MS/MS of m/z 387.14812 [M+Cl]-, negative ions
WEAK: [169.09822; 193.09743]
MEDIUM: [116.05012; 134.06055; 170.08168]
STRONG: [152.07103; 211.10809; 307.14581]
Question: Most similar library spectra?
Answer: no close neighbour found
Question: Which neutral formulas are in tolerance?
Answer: C13H26ClFN6O2 (-0.7 ppm), C15H30Cl2N4O (-2.7 ppm), C15H25N6O2P (+3.0 ppm), C18H25FN2O4 (-3.2 ppm), C16H24F4N2O2 (+3.8 ppm); 22 CHNOPSFCl formulas within 5 ppm
Question: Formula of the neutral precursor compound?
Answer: C18H25FN2O4
Question: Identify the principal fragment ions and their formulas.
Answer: 307.14581 C16H20FN2O3-, 211.10809 C10H15N2O3-, 193.09743 C10H13N2O2-, 170.08168 C8H12NO3-, 152.07103 C8H10NO2-, 134.06055 C8H8NO-, 116.05012 C8H6N-
Question: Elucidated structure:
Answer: c1(F)ccccc1C(O)CNC(=O)C(NC(=O)C1CCCC1)C(C)O
Question: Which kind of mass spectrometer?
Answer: Orbitrap ID-X
Question: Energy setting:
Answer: 30% (normalized)
